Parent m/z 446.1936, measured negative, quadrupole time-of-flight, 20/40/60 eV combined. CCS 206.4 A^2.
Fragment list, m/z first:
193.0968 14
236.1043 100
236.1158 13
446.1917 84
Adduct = [M+HCOO]-
Formula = C21H27N3O5
Smiles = COc1ccc(CCNC(=O)NC2CCN(C(=O)c3ccoc3)CC2)cc1OC
Name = 3-[2-(3,4-dimethoxyphenyl)ethyl]-1-[1-(furan-3-carbonyl)piperidin-4-yl]urea
